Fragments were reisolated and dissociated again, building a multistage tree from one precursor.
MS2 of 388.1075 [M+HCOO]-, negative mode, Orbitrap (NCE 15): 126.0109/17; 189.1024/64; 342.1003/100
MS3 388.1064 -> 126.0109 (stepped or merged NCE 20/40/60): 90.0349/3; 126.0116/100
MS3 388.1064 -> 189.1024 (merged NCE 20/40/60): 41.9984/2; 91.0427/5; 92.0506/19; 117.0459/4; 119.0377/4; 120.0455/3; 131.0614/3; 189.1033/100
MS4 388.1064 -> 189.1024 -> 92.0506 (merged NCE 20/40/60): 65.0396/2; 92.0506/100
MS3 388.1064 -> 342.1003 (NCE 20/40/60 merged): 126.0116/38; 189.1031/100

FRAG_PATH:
C19H19ClN3O4- -(C13H14N2O4)-> C6H5ClN-
C19H19ClN3O4- -(C8H6ClNO3)-> C11H13N2O- -(C5H7NO)-> C6H6N-
C19H19ClN3O4- -(CH2O2)-> C18H17ClN3O2-
1. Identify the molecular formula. C18H18ClN3O2
2. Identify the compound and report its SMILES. c1(NC(=O)Nc2ccc(C(=O)N3CCCC3)cc2)cccc(Cl)c1
